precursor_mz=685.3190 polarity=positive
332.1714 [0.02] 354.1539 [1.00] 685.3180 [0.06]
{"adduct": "[2M+Na]+", "formula": "C16H21N5O3", "instrument": "Bruker timsTOF Pro 2", "collision_energy": "20 eV", "ccs": "240.5"}
